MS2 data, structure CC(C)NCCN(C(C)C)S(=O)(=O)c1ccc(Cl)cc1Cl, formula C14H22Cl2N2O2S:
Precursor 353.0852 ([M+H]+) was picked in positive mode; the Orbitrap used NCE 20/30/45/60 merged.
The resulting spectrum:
above 30% of base peak: 44.050, 86.096, 160.956, 208.923, 251.965, 353.085
5-30%: 72.081, 172.967, 294.012
below 5%: 128.002, 268.992, 311.039
